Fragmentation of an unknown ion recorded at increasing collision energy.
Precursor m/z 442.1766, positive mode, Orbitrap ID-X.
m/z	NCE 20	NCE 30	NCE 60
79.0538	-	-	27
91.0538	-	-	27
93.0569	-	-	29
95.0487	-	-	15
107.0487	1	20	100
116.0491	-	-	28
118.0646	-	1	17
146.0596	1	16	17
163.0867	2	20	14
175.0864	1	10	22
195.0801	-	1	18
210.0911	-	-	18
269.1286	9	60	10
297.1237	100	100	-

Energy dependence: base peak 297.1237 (C17H17N2O3+) at low CE -> 107.0487 (C7H7O+) at high CE.
Question: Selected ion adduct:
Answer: [M+H]+
Question: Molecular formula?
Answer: C26H23N3O4
Question: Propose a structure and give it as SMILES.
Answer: COc1ccc(C=NNC(=O)COc2ccccc2)cc1COc1cccc2cccnc12
Question: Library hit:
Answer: N'-{4-methoxy-3-[(8-quinolinyloxy)methyl]benzylidene}-2-phenoxyacetohydrazide
